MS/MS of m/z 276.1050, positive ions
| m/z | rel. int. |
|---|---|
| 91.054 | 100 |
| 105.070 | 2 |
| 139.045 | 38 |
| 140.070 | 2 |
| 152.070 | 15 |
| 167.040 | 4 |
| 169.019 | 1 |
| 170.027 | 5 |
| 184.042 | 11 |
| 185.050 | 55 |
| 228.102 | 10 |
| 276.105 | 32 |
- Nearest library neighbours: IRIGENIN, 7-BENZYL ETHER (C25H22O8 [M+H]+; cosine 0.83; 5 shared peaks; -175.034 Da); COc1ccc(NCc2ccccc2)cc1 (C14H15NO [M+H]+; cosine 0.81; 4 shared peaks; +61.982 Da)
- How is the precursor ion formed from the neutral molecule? [M+H]+
- Candidate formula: C15H17NO2S
- Report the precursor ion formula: C15H18NO2S+
- Which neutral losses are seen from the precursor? C7H8 (toluene) to 184.042
- Suggested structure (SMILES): COc1nc(C)cc(OC)c1SCc1ccccc1
- Which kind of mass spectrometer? Orbitrap ID-X
- CE: NCE 30%
